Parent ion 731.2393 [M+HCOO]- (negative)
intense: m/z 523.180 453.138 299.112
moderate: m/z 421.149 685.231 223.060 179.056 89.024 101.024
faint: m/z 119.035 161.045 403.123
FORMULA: C31H42O17
NEUTRAL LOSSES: CH2O2 (formic acid from the adduct) to 685.231
NAME: Nuezhenide
SMILES: CC=C1C(OC2OC(CO)C(O)C(O)C2O)OC=C(C(=O)OC)C1CC(=O)OCC1OC(OCCc2ccc(O)cc2)C(O)C(O)C1O
INSTRUMENT: Orbitrap ID-X
COLLISION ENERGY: NCE 20%
